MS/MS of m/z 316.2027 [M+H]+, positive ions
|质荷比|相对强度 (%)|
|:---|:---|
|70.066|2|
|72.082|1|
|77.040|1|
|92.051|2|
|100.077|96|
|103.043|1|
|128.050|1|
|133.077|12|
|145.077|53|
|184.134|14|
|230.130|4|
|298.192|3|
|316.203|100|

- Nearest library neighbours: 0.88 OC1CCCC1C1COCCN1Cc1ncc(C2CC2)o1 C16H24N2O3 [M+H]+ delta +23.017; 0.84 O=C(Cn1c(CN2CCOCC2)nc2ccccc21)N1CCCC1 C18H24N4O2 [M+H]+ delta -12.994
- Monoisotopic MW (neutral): 315.1947
- What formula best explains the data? C18H25N3O2
- Major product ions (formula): 230.130 C13H16N3O+, 184.134 C10H18NO2+, 145.077 C9H9N2+, 133.077 C8H9N2+, 100.077 C5H10NO+
- Which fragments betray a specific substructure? 100.077 = methylene-morpholinium
- Calculate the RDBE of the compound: 8
- Functional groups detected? alcohol; tertiary amine; benzene ring; morpholine; imidazole
- Candidate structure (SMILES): Cn1c(CN2CCOCC2C2CCCC2O)nc2ccccc21
- What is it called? 2-{4-[(1-methyl-1H-1,3-benzodiazol-2-yl)methyl]morpholin-3-yl}cyclopentan-1-ol
- Instrument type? Bruker timsTOF Pro 2
- CE: 20/40/60 eV combined
- Collision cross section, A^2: 174.7
